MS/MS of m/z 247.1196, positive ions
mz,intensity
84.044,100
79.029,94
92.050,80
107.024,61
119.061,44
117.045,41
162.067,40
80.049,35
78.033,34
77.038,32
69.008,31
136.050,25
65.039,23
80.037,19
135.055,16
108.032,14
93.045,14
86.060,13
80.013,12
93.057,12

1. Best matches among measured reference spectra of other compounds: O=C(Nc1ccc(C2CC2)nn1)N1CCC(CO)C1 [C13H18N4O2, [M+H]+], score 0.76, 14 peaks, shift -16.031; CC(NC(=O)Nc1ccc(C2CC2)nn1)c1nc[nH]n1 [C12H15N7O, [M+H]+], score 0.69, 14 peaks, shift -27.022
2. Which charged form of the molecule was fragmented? [M+H-CH3OH]+
3. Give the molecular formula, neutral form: C13H18N4O3
4. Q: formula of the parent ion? C12H15N4O2+
5. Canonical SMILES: c1cc(NC(=O)N2CCOC(OC)C2)nnc1C1CC1
6. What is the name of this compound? N-(6-cyclopropylpyridazin-3-yl)-2-methoxymorpholine-4-carboxamide
7. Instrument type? Bruker timsTOF Pro 2
8. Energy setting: 60 eV
9. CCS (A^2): 156.3
